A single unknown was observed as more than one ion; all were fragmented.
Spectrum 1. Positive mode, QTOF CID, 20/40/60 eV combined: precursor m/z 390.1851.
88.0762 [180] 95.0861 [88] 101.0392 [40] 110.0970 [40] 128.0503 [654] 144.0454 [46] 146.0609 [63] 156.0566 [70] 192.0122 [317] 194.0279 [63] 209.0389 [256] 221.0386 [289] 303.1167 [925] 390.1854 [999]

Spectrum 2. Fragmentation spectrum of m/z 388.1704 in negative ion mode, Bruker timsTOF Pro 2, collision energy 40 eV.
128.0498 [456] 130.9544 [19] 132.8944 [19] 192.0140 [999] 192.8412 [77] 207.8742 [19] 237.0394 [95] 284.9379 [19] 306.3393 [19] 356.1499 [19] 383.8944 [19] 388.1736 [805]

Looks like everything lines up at 389.1778 from 390.1851 as [M+H]+; 389.1777 from 388.1704 as [M-H]- neutral.
Formula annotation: C20H27N3O3S
Main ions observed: from the [M-H]- precursor, 192.0140 C9H6NO2S-
SMILES: N(CC1(N2CCOCC2)CCCCC1)S(=O)(=O)c1cccc2cnccc12
